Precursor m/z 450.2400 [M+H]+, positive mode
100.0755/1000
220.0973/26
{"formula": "C26H31N3O4", "fragments": "100.0755 C5H10NO+", "smiles": "c1ccc2c(c1)N(C1CCN(C(=O)c3ccc(OCCCNC(C)=O)cc3)CC1)C(=O)CC2", "instrument": "Orbitrap ID-X", "collision_energy": "NCE 30%"}
